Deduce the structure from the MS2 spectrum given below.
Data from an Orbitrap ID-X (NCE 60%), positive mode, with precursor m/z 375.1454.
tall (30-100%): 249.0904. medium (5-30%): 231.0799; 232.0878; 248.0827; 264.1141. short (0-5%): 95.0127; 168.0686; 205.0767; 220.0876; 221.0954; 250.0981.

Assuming [M+H]+, what neutral mass results? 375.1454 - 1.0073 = 374.1381 Da.
Mass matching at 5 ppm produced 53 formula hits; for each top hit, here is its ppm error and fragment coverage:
C12H20FN8O3P +0.3 ppm, 100%
C21H18N4O3 +0.6 ppm, 100%
C11H16F2N10O3 +1.7 ppm, 100%
C13H22N6O5S +2.4 ppm, 100%
C15H19N8O2P +3.4 ppm, 100%
Result: C21H18N4O3 (+0.6 ppm, RDBE 15). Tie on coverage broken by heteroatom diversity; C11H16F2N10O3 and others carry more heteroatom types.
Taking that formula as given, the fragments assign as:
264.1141 C16H14N3O+, loss of C5H5NO2
250.0981 C15H12N3O+, loss of C6H7NO2
248.0827 C15H10N3O+, loss of C6H9NO2
232.0878 C15H10N3+, loss of C6H9NO3
205.0767 C14H9N2+, loss of C7H10N2O3
Which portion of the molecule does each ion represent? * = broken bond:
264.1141 *CCc1c2n(c3ccc(OC)nc13)Cc1cccnc1-2
250.0981 *Cc1c2n(c3ccc(OC)nc13)Cc1cccnc1-2
248.0827 *Cc1c2n(c3ccc(OC)nc13)Cc1cccnc1-2
232.0878 *CCc1c2n(c3ccc(*)nc13)Cc1cccnc1-2
The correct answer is nmdpef, C21H18N4O3, SMILES COc1ccc2c(n1)c(CCNC(=O)c1ccco1)c1n2Cc2cccnc2-1.
